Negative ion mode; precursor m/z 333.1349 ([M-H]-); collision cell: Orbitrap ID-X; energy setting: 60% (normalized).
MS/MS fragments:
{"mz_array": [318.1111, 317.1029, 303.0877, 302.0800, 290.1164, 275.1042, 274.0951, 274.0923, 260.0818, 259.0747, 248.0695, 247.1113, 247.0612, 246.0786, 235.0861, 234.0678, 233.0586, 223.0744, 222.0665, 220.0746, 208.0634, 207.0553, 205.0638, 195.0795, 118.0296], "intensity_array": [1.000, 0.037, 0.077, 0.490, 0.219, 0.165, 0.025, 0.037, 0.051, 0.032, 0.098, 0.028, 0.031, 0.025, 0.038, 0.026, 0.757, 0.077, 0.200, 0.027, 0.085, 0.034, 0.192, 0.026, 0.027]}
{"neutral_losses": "CH3 (a methyl radical) to 318.1111", "formula": "C19H18N4O2", "name": "pimobendan", "smiles": "c1cc(-c2nc3ccc(C4=NNC(=O)CC4C)cc3[nH]2)ccc1OC"}
